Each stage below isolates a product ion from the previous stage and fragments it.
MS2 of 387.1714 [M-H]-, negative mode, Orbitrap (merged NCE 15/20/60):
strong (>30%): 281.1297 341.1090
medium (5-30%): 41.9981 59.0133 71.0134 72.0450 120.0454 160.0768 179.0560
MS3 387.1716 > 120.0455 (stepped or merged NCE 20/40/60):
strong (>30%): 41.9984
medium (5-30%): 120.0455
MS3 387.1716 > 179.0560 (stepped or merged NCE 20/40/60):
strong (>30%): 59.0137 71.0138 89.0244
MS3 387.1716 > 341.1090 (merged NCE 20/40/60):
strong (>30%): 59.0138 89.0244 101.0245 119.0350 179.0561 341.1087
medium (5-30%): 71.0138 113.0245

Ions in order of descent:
C24H23N2O3- -(C17H17NO2)-> C7H6NO-
FORMULA	C24H24N2O3
SMILES	CN(Cc1ccc(O)cc1)C(=O)CC(NC(=O)c1ccccc1)c1ccccc1
